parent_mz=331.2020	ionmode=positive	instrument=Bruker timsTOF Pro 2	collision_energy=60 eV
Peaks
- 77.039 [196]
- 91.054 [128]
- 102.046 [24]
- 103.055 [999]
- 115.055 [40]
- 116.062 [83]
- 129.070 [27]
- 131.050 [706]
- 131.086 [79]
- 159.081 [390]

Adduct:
[M+H]+
Motif-indicating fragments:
91.054 = benzyl/tropylium; 77.039 = phenyl
Formula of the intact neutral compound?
C19H26N2O3
rdbe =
8
Q: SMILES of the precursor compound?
C1(COC)(C(=O)NC)CCCN1C(=O)c1cccc(C2CCC2)c1
